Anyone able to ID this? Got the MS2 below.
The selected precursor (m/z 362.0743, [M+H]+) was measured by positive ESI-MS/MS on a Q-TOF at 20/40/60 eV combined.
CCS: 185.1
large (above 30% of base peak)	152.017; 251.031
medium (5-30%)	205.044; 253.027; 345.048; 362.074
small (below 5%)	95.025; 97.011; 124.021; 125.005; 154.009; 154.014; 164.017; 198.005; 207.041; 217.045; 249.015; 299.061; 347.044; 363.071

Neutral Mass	361.0667
Precursor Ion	C15H16N5O2S2+
Fragments	345.048 C15H13N4O2S2+; 251.031 C11H11N2OS2+; 205.044 C10H9N2OS+
Neutral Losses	H3N (ammonia) to 345.048
Formula	C15H15N5O2S2
Rdbe	11
Groups	amide; thioether; thiophene; pyrazole; pyrimidine
Smiles	NC(=O)c1cnn(CCc2nc3sc4c(c3c(=O)[nH]2)CCSC4)c1
